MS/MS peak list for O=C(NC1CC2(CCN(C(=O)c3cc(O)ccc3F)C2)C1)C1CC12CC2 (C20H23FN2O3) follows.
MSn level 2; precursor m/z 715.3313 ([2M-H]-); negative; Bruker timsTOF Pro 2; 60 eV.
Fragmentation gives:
No.|m/z|Intensität|Zuordnung
1|357.162|1000|C20H22FN2O3-
2|220.078|76|C12H11FNO2-
3|136.078|46|
4|111.025|21|C6H4FO-
